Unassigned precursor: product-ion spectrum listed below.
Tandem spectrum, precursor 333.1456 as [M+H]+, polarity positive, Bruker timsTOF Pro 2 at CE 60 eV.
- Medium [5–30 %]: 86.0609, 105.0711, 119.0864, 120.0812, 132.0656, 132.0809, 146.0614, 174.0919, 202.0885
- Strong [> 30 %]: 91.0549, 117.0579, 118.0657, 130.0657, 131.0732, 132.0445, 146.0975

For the [M+H]+ case the neutral comes to 333.1456 - 1.0073 = 332.1383 Da.
The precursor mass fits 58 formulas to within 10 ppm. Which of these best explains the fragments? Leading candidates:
C10H20N8O3S +1.3 ppm, 100%
C17H20N2O5 +3.3 ppm, 100%
C15H17FN6O2 -4.2 ppm, 100%
Tied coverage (C17H20N2O5 / C10H20N8O3S). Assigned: C17H20N2O5 | +3.3 ppm | RDBE 9
Major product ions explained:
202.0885 C12H12NO2+, loss of C5H9NO3
146.0975 C10H12N+, loss of C7H9NO5
132.0809 C9H10N+, loss of C8H11NO5
132.0445 C8H6NO+, loss of C9H15NO4
131.0732 C9H9N+, loss of C8H12NO5
130.0657 C9H8N+, loss of C8H13NO5
118.0657 C8H8N+, loss of C9H13NO5
117.0579 C8H7N+, loss of C9H14NO5
91.0549 C7H7+, loss of C10H14N2O5
Give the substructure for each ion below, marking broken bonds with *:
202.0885 *C(=O)C1CCN(c2ccc(C)cc2)C1=O
132.0809 *CCN(*)c1ccc(C)cc1
132.0445 *C(=O)N(*)c1ccc(C)cc1
131.0732 *CCN(*)c1ccc(C)cc1
Formula C17H20N2O5 - structure Cc1ccc(N2CCC(C(=O)N3CCOC(C(=O)O)C3)C2=O)cc1.
